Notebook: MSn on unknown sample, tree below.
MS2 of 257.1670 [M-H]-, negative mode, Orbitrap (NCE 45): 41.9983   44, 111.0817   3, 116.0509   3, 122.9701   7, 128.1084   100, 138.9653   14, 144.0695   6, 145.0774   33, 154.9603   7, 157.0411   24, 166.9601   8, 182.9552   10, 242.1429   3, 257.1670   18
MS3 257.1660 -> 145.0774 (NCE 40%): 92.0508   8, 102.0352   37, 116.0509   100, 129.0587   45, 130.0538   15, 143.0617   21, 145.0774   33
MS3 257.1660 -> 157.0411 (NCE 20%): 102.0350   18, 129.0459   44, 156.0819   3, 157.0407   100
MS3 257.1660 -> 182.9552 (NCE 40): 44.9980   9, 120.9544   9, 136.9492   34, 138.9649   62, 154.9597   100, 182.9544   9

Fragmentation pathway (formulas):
C16H21N2O- -(C7H12O)-> C9H9N2-
C16H21N2O- -(C7H16)-> C9H5N2O-
Question: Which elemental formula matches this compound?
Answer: C16H22N2O
Question: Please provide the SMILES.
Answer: Cc1[nH]c2ccccc2c1NC(=O)CCC(C)(C)C
